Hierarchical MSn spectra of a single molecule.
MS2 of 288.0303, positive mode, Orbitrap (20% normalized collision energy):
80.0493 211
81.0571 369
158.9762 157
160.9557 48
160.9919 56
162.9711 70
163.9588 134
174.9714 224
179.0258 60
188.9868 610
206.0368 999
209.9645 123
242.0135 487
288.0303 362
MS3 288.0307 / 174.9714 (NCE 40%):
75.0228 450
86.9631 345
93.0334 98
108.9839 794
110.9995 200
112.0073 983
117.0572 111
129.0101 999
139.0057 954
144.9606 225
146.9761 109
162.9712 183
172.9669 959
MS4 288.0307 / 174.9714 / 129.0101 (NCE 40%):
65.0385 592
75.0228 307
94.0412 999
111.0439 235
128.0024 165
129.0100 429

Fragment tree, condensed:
C11H12Cl2N3O2+, minus C4H7N3O gives C7H5Cl2O+
Precursor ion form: [M+H]+. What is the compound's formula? C11H11Cl2N3O2. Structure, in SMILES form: OCc1cn(CCOc2c(Cl)cccc2Cl)nn1.
